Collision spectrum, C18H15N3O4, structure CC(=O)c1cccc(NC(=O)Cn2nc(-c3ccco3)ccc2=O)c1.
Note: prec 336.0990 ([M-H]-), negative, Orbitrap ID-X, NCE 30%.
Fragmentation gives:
msms <- data.frame(mz = c(41.998, 147.032, 148.040, 175.050),
  intensity = c(30, 1000, 78, 538))
